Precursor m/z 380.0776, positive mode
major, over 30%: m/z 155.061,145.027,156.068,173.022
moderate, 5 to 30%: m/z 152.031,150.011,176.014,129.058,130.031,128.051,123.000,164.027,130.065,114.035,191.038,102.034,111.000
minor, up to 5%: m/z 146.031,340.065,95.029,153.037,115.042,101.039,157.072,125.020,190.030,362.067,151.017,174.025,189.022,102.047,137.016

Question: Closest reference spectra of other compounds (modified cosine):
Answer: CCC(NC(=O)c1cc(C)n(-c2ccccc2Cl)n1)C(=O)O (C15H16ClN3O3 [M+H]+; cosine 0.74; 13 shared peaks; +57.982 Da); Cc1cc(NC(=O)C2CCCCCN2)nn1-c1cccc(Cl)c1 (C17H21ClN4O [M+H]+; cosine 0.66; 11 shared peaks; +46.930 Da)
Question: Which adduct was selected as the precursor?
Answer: [M+H]+
Question: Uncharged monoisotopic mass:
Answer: 379.0699
Question: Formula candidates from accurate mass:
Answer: C18H13ClF3N3O (+1.1 ppm), C10H14FN7O6S (-1.9 ppm), C15H13F4NO6 (+6.4 ppm), C18H12F3NO5 (+9.4 ppm); 150 CHNOPSFCl formulas within 10 ppm
Question: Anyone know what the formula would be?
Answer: C18H13ClF3N3O
Question: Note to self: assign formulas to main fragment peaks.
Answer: 340.065 C18H12ClFN3O+, 191.038 C10H8ClN2+, 173.022 C8H4F3O+, 145.027 C7H4F3+, 111.000 C6H4Cl+
Question: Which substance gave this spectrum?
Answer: N-[1-(4-chlorophenyl)-5-methyl-1H-pyrazol-3-yl]-2-(trifluoromethyl)benzamide
Question: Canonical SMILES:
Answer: Cc1cc(NC(=O)c2ccccc2C(F)(F)F)nn1-c1ccc(Cl)cc1
Question: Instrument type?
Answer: Bruker timsTOF Pro 2
Question: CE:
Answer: 60 eV
Question: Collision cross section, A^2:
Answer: 185.3
